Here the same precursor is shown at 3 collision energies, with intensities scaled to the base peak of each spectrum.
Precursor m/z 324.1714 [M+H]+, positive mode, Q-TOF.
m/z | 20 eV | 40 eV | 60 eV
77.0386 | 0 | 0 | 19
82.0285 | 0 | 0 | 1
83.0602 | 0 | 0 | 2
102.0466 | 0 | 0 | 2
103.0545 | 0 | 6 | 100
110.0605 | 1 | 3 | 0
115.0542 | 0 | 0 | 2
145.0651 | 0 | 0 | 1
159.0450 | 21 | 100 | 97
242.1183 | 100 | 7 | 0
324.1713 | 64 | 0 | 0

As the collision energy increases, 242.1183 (C15H16NO2+) gives way to 103.0545 (C8H7+) as the dominant ion.
FRAGMENTS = 242.1183 C15H16NO2+; 159.0450 C10H7O2+; 103.0545 C8H7+; 77.0386 C6H5+
FORMULA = C19H21N3O2
SMILES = Cc1ccc2oc(C(=O)N3CCCC(n4ccnc4C)C3)cc2c1
